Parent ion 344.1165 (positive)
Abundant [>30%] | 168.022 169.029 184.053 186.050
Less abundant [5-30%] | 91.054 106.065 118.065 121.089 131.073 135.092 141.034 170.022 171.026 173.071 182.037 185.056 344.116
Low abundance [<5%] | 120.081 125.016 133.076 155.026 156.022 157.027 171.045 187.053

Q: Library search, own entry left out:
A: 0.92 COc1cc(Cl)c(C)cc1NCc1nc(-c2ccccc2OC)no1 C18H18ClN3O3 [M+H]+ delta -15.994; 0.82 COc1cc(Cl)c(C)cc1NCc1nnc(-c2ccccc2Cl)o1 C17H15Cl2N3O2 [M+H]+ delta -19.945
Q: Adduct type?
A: [M+H]+
Q: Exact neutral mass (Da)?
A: 343.1088
Q: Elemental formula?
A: C18H18ClN3O2
Q: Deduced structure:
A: COc1cc(Cl)c(C)cc1NCc1nc(-c2ccccc2C)no1
Q: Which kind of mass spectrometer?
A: Bruker timsTOF Pro 2
Q: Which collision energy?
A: stepped 20/40/60 eV
Q: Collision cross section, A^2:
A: 184.6
